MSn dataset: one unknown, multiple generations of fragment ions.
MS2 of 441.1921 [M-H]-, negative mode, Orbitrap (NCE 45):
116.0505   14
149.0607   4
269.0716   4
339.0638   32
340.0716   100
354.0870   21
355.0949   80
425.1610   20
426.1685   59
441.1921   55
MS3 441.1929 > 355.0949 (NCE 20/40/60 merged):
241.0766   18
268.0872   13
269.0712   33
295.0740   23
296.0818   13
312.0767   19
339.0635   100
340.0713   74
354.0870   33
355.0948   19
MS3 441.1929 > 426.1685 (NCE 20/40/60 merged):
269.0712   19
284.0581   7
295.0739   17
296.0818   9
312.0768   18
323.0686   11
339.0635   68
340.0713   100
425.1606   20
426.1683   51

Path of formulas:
C26H25N4O3- -(C5H12N)-> C21H13N3O3-
C26H25N4O3- -(CH3)-> C25H22N4O3-
- what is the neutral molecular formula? C26H26N4O3
- Likely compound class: Indoles and derivatives / N-alkylindoles
- Please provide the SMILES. COc1ccc2c(c1)c(C1=C(c3c[nH]c4ccccc34)C(=O)NC1=O)cn2CCCN(C)C
